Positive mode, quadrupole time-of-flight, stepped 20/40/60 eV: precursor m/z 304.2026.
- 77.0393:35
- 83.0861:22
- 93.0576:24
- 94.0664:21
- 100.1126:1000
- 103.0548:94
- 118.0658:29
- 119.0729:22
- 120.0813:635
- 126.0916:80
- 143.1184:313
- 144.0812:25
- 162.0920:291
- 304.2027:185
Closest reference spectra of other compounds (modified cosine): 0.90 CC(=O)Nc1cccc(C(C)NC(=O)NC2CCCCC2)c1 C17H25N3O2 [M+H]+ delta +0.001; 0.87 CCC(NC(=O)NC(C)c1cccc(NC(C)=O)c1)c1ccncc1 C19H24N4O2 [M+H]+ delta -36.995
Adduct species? [M+H]+
Candidate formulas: C17H25N3O2 (+2.1 ppm), C16H30ClNO2 (-3.9 ppm), C12H26ClN7 (+5.0 ppm); 10 CHNOPSFCl formulas within 10 ppm
What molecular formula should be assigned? C17H25N3O2
Hallmark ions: 77.0393 = phenyl
RDBE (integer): 7
Anyone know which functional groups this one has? amide, urea, benzene ring
Structural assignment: C1CCCCCN1C(=O)NC(C)c1cccc(NC(C)=O)c1
